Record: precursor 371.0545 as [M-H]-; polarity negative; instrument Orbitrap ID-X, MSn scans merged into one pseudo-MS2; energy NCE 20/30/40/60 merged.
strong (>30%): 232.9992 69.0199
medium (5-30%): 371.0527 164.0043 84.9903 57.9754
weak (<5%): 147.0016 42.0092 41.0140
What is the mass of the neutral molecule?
372.0616
Candidate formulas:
C13H11F3N6O2S (+0.4 ppm), C8H14F5N4O5P (-1.1 ppm), C12H13ClF4N4O3 (+1.5 ppm), C16H13FN6S2 (-2.5 ppm), C10H13ClN10O2S (-3.9 ppm); 87 CHNOPSFCl formulas within 5 ppm
Best-fit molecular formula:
C13H11F3N6O2S
Peak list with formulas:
84.9903 CF3O-
Any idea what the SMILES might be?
O=C(CCCn1cnnn1)Nc1nc2ccc(OC(F)(F)F)cc2s1
